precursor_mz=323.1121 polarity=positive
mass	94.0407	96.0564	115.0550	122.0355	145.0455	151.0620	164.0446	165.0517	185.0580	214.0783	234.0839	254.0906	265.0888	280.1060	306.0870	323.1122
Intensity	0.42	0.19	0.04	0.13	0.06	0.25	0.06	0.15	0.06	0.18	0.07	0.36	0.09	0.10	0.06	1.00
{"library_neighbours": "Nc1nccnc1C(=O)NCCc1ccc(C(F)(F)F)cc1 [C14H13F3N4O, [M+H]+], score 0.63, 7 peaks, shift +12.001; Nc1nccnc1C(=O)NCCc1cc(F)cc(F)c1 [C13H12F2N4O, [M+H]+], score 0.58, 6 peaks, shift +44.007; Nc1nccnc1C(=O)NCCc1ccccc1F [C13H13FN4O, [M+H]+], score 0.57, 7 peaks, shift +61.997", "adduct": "[M+H]+", "candidate_formulas": "C15H13F3N4O (+2.1 ppm), C13H18N6S2 (+4.3 ppm), C8H10F4N10 (+6.9 ppm), C12H19F5O2S (+6.9 ppm); 64 CHNOPSFCl formulas within 10 ppm", "formula": "C15H13F3N4O", "fragments": "306.0870 C15H11F3N3O+; 280.1060 C14H13F3N3+; 265.0888 C15H10FN4+; 185.0580 C10H8F3+; 151.0620 C6H7N4O+; 122.0355 C5H4N3O+", "neutral_losses": "H3N (ammonia) to 306.0870; CHNO (isocyanic acid) to 280.1060", "smiles": "Nc1nccnc1C(=O)NC1CC1c1ccccc1C(F)(F)F", "instrument": "Bruker timsTOF Pro 2", "collision_energy": "stepped 20/40/60 eV", "ccs": "177.1"}
